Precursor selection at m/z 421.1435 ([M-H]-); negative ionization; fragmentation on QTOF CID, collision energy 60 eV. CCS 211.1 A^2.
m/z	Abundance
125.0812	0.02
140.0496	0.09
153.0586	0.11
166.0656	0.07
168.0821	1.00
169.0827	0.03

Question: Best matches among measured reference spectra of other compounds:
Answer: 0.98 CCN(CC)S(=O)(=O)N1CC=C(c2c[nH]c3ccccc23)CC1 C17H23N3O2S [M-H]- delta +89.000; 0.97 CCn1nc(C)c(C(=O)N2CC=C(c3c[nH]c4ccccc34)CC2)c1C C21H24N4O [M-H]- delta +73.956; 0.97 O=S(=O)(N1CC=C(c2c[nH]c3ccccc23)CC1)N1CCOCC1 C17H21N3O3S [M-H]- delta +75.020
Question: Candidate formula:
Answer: C23H23ClN4O2
Question: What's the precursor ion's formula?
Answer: C23H22ClN4O2-
Question: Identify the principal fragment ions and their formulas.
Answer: 168.0821 C12H10N-, 166.0656 C12H8N-, 153.0586 C11H7N-, 140.0496 C10H6N-
Question: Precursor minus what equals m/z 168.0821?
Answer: C11H12ClN3O2
Question: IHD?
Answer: 14
Question: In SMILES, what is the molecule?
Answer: NC(=O)NC(CC(=O)N1CC=C(c2c[nH]c3ccccc23)CC1)c1ccccc1Cl
